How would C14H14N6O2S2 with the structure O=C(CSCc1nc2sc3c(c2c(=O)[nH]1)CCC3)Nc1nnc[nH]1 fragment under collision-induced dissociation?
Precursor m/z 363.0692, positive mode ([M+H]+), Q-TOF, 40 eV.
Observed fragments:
85.051	16
157.018	6
178.032	15
205.044	100
207.059	9
237.016	74
239.011	9
251.031	34
